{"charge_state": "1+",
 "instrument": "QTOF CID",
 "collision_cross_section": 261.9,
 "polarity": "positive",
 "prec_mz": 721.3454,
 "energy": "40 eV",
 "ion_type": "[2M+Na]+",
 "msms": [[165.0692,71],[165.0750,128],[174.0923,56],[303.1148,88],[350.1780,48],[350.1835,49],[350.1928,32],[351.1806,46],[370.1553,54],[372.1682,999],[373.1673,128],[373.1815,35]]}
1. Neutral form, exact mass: 349.1790
2. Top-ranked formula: C21H23N3O2
3. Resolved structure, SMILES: CN(C(=O)CNC(=O)C1CCCN1)C1c2ccccc2-c2ccccc21
4. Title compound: N-(9H-fluoren-9-yl)-N-methyl-2-[(pyrrolidin-2-yl)formamido]acetamide
